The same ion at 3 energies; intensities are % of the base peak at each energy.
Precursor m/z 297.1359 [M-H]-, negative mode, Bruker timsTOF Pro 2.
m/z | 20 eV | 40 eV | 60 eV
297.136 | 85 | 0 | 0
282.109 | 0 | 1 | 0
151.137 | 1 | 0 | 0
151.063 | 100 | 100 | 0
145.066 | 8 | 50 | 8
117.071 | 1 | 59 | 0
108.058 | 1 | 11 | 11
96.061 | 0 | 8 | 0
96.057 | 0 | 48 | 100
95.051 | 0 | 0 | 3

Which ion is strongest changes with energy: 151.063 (C6H7N4O-) at the low end, 96.057 (C4H6N3-) at the high end.
Q: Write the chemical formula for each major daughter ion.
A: 151.063 C6H7N4O-, 145.066 C10H9O-, 117.071 C9H9-, 108.058 C5H6N3-, 96.057 C4H6N3-
Q: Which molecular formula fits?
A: C16H18N4O2
Q: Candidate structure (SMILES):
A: Cc1nc(CCNC(=O)c2oc3c(C)cccc3c2C)n[nH]1
